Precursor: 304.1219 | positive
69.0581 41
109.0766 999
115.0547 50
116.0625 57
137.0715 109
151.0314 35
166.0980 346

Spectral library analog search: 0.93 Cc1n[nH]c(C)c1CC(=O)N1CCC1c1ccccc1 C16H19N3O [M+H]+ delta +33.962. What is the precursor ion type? [M+H]+. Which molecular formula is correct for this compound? C16H18ClN3O. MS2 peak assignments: 166.0980 C8H12N3O+, 151.0314 C9H8Cl+, 137.0715 C7H9N2O+, 116.0625 C9H8+, 115.0547 C9H7+, 109.0766 C6H9N2+, 69.0581 C4H7N+. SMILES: Cc1n[nH]c(C)c1CC(=O)N1CCC1c1ccc(Cl)cc1. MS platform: Bruker timsTOF Pro 2. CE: 40 eV. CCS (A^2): 176.6.
